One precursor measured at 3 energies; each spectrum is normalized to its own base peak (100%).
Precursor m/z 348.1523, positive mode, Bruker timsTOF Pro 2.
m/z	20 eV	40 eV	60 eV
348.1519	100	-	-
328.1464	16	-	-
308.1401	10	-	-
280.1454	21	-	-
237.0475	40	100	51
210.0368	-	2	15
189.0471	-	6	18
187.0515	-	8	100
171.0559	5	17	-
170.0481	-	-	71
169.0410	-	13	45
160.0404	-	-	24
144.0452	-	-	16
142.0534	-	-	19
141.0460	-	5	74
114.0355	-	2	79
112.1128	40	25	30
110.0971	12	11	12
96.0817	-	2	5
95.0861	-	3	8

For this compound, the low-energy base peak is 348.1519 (C18H20F2N3O2+) and the high-energy base peak is 187.0515 (C10H7N2O2+).
adduct	[M+H]+
formula	C18H19F2N3O2
smiles	O=C(c1c[nH]nc1-c1cccc(OC(F)F)c1)N1CCCC2(CC2)C1
